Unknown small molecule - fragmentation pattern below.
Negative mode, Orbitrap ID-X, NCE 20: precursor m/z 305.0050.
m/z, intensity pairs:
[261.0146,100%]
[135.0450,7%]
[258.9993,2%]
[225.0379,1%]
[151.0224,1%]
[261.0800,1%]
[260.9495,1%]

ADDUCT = [M-H]-
FORMULA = C15H11ClO3S
SMILES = CC(=O)c1ccc(Sc2ccc(Cl)cc2C(=O)O)cc1
